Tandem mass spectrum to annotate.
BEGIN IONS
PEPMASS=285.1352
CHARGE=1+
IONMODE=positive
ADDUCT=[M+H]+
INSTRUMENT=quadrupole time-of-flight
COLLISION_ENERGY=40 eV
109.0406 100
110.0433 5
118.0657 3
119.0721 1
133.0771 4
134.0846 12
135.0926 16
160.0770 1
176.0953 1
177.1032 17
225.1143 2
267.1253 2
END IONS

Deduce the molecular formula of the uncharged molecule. C15H16N4O2. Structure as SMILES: CC(=O)N1CCc2cc(NC(=O)c3cc(C)n[nH]3)ccc21.
